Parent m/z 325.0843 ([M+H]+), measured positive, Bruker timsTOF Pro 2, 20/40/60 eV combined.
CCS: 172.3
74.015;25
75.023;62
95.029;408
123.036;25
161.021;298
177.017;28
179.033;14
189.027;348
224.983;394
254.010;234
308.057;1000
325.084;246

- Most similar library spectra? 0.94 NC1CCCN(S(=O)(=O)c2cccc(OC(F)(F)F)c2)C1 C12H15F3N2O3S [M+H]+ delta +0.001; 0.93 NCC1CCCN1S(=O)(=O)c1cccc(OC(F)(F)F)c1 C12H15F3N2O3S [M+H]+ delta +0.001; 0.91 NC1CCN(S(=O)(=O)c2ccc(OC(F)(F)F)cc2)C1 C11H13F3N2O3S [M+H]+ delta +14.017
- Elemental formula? C12H15F3N2O3S
- Annotate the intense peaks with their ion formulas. 308.057 C12H13F3NO3S+, 254.010 C8H7F3NO3S+, 224.983 C7H4F3O3S+, 161.021 C7H4F3O+, 75.023 C6H3+
- In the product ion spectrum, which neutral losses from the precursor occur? H3N (ammonia) to 308.057
- Structure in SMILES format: NC1CCCN(S(=O)(=O)c2ccc(OC(F)(F)F)cc2)C1
- Common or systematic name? 1-[4-(trifluoromethoxy)benzenesulfonyl]piperidin-3-amine
